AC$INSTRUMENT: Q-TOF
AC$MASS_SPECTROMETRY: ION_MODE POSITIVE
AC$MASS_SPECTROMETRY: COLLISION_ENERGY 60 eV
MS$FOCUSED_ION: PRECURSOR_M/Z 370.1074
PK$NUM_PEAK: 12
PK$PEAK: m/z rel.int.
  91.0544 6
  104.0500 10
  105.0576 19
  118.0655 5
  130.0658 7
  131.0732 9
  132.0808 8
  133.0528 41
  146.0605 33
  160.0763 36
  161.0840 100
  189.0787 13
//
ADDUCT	[M+H]+
FORMULA	C18H16ClN5O2
SMILES	CC(C(=O)N1CCOc2c(Cl)cccc21)n1nnc(-c2ccccc2)n1
